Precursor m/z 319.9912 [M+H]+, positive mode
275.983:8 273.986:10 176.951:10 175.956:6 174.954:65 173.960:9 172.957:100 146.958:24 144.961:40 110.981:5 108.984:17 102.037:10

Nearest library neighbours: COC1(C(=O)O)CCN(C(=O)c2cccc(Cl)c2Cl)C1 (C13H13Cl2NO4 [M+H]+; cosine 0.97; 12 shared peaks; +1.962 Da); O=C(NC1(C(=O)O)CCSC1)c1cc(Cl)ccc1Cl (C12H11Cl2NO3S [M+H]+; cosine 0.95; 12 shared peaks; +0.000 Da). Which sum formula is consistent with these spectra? C12H11Cl2NO3S. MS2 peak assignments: 172.957 C7H3Cl2O+, 144.961 C6H3Cl2+, 108.984 C6H2Cl+. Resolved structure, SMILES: O=C(NC1(C(=O)O)CCSC1)c1cccc(Cl)c1Cl. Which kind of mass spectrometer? Bruker timsTOF Pro 2. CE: stepped 20/40/60 eV. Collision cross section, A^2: 162.8.
